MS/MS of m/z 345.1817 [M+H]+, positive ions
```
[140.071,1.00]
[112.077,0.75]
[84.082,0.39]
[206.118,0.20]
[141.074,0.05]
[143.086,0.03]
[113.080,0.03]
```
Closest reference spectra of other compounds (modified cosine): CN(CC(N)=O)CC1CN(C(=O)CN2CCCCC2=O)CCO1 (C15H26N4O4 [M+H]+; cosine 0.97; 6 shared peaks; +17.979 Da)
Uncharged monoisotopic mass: 344.1736
Determine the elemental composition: C19H24N2O4
Write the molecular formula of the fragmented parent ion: C19H25N2O4+
Main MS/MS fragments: 206.118 C12H16NO2+, 143.086 C11H11+, 140.071 C7H10NO2+, 112.077 C6H10NO+, 84.082 C5H10N+
For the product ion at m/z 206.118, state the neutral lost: C7H9NO2
Characteristic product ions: 84.082 = tetrahydropyridinium (piperidine type)
State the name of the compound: 2-{1-[2-(2-oxopiperidin-1-yl)acetyl]piperidin-4-yl}benzoic acid
Structure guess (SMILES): O=C(O)c1ccccc1C1CCN(C(=O)CN2CCCCC2=O)CC1
Which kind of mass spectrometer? Bruker timsTOF Pro 2
CE: stepped 20/40/60 eV
Collision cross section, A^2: 183.7
